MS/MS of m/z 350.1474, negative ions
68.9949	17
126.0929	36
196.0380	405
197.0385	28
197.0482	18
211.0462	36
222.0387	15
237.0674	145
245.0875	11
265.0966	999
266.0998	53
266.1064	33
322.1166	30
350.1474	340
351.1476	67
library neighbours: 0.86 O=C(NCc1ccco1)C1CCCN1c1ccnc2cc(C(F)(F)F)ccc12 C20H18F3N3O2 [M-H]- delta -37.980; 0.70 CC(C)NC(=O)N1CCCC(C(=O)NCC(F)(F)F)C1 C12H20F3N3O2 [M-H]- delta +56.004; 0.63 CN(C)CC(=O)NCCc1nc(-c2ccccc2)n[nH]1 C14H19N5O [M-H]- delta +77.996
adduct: [M-H]-
candidate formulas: C8H18F5N9O (-2.2 ppm), C18H20F3N3O (-3.3 ppm), C16H22FN5OS (+5.0 ppm), C10H25Cl2F2N7 (+8.6 ppm), C17H23FN3O2P (+9.9 ppm); 52 CHNOPSFCl formulas within 10 ppm
formula: C18H20F3N3O
fragments: 265.0966 C14H12F3N2-, 196.0380 C10H5F3N-, 126.0929 C7H12NO-
groups: amide, benzene ring, pyridine, pyrrolidine, trifluoromethyl
name: N-propyl-1-[2-(trifluoromethyl)quinolin-4-yl]pyrrolidine-2-carboxamide
smiles: CCCNC(=O)C1CCCN1c1cc(C(F)(F)F)nc2ccccc12
instrument: Bruker timsTOF Pro 2
collision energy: 20 eV
ccs: 178.4
